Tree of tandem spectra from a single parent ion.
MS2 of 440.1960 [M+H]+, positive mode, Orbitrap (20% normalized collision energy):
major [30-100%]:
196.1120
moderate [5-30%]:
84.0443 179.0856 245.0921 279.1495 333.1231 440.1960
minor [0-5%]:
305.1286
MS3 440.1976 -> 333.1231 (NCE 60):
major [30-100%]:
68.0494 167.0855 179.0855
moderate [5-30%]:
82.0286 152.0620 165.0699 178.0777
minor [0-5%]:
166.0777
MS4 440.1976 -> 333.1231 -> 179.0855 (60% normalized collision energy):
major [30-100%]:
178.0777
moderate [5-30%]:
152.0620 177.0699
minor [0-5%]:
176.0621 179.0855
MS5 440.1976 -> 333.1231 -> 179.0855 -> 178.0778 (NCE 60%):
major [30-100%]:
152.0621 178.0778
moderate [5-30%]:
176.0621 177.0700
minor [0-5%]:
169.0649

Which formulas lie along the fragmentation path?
C27H26N3O3+ -(C7H9N)-> C20H17N2O3+ -(C6H6N2O3)-> C14H11+ -(H)-> C14H10+
Question: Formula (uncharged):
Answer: C27H25N3O3
Question: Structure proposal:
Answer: Cc1cccc(N2C(=O)NC(CCC(=O)N3Cc4ccccc4-c4ccccc4C3)C2=O)c1
